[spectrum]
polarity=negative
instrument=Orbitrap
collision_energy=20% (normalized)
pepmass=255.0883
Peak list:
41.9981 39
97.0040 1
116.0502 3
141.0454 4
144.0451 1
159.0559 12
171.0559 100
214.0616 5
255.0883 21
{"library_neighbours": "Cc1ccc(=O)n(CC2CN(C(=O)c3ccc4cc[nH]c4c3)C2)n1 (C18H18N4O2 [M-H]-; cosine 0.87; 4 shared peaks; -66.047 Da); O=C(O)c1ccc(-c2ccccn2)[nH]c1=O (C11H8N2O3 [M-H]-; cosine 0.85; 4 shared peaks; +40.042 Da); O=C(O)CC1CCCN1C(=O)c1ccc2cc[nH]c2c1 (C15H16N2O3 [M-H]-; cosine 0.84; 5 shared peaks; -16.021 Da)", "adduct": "[M-H]-", "candidate_formulas": "C13H20OS2 (+0.1 ppm), C9H17FO7 (-1.0 ppm), C13H12N4O2 (-1.8 ppm), C8H12F4N4O (+3.3 ppm), C10H21FO2S2 (-4.4 ppm); 9 CHNOPSFCl formulas within 5 ppm", "formula": "C13H12N4O2", "fragments": "171.0559 C10H7N2O-; 159.0559 C9H7N2O-; 141.0454 C9H5N2-; 116.0502 C8H6N-; 41.9981 CNO-", "diagnostic_ions": "41.9981 = cyanate", "smiles": "Cc1noc(CNC(=O)c2cc3ccccc3[nH]2)n1"}
